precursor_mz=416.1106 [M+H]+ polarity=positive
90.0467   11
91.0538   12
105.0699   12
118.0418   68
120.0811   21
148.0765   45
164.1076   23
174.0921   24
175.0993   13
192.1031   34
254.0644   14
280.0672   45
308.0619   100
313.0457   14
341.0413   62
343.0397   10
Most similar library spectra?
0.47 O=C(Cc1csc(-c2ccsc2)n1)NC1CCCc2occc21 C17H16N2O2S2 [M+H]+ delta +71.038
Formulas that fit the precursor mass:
C20H21N3O3S2 (+2.1 ppm), C15H21F4N3O2S2 (+5.3 ppm), C31H13NO (+8.7 ppm), C17H15ClFN9O (-9.4 ppm); 207 CHNOPSFCl formulas within 10 ppm
What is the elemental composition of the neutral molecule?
C20H21N3O3S2
Give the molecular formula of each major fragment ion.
341.0413 C17H13N2O2S2+, 313.0457 C16H13N2OS2+, 192.1031 C11H14NO2+, 175.0993 C11H13NO+, 174.0921 C11H12NO+, 164.1076 C10H14NO+, 148.0765 C9H10NO+, 120.0811 C8H10N+
Rings/DBs:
12
Structural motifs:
amide, alcohol, thioether, benzene ring, thiophene, pyrimidine
Give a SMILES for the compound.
O=C(NCCCO)c1ccc(CSc2nc3sc4c(c3c(=O)[nH]2)CCC4)cc1
Which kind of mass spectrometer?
Bruker timsTOF Pro 2
CE:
40 eV
Collision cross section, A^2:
194.0
